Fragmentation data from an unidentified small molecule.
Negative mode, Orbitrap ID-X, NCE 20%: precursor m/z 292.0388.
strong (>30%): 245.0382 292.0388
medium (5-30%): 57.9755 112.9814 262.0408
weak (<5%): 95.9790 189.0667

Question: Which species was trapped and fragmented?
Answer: [M-H]-
Question: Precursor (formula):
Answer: C12H10N3O4S-
Question: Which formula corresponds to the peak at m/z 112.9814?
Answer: C3HN2OS-
Question: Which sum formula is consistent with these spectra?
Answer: C12H11N3O4S
Question: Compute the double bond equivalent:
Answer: 9
Question: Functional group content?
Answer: amide; nitro; benzene ring; thiazole
Question: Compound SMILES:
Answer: c1nc(NC(=O)c2ccc(OCC)cc2)sc1[N+](=O)[O-]
